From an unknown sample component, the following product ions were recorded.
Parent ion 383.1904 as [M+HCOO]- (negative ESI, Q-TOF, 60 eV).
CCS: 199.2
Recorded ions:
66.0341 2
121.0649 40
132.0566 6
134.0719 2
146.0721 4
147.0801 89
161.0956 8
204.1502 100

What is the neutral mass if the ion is [M+HCOO]-? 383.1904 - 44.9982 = 338.1922 Da.
10 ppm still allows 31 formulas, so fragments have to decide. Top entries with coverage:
C17H24F2N4O +1.1 ppm, 100%
C12H22N10O2 -1.5 ppm, 100%
C20H23FN4 +4.5 ppm, 100%
No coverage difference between C17H24F2N4O and C12H22N10O2 was observed; formula = C17H24F2N4O (+1.1 ppm, RDBE 7).
Here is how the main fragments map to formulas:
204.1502 C12H18N3-, loss of C6H7F2NO3
146.0721 C8H8N3-, loss of C10H17F2NO3
132.0566 C7H6N3-, loss of C11H19F2NO3
Our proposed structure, Cc1cc(NC(=O)NC2CC(F)(F)C2)cnc1N1CCCCC1C, matches the formula C17H24F2N4O.
